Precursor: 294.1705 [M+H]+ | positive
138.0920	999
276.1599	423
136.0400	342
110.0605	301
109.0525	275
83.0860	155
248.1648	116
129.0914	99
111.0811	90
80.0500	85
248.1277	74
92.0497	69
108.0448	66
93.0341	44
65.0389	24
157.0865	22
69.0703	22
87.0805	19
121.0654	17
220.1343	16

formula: C16H23NO4
fragments: 276.1599 C16H22NO3+, 248.1648 C15H22NO2+, 138.0920 C8H12NO+, 136.0400 C7H6NO2+, 129.0914 C7H13O2+, 110.0605 C6H8NO+, 109.0525 C6H7NO+, 83.0860 C6H11+
smiles: CCOc1ccccc1NC(=O)CC(CC)(CC)C(=O)O
name: 3-[(2-ethoxyphenyl)carbamoyl]-2,2-diethylpropanoic acid
instrument: Bruker timsTOF Pro 2
collision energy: 20/40/60 eV combined
ccs: 168.1
